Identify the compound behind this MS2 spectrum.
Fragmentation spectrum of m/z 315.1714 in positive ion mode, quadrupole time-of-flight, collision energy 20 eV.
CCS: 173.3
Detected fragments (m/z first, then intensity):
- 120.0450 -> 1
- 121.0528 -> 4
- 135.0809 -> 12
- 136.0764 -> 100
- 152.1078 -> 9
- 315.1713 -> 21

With [M+H]+ as the ion type, we get M = 315.1714 - 1.0073 = 314.1641.
Neutral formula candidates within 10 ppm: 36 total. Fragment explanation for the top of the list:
C15H23FN2O4 -0.2 ppm, 100%
C11H22N8OS +1.3 ppm, 100%
C18H22N2O3 +3.4 ppm, 100%
C13H23ClN6O +6.2 ppm, 100%
Tied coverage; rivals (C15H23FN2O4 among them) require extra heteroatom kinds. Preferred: C18H22N2O3, +3.4 ppm, RDBE 9.
Interpretation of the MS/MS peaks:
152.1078 C9H14NO+, loss of C9H9NO2
136.0764 C8H10NO+, loss of C10H13NO2
135.0809 C9H11O+, loss of C9H12N2O2
121.0528 C7H7NO+, loss of C11H16NO2
Best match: COc1ccc(CCNC(=O)CNc2ccccc2OC)cc1 [C18H22N2O3]
